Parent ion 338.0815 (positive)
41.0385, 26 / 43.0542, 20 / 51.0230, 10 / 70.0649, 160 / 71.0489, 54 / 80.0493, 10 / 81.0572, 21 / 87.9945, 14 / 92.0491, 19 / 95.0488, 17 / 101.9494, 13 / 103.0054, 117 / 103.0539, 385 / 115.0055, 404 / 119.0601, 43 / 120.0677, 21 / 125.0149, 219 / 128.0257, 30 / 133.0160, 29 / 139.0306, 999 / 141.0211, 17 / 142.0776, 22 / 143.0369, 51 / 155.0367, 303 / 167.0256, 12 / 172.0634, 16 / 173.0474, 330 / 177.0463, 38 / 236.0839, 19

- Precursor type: [M+H]+
- What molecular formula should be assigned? C16H17Cl2N3O
- Fragment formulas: 139.0306 C8H8Cl+, 115.0055 C4H4ClN2+, 103.0539 C8H7+
- Substructure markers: 125.0149 = chlorobenzyl
- Which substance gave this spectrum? 1-{3-[(4-chloro-1H-pyrazol-1-yl)methyl]azetidin-1-yl}-3-(3-chlorophenyl)propan-1-one
- SMILES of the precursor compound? c1cc(Cl)cc(CCC(=O)N2CC(Cn3cc(Cl)cn3)C2)c1
- Instrument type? Orbitrap ID-X
- CE: NCE 60%
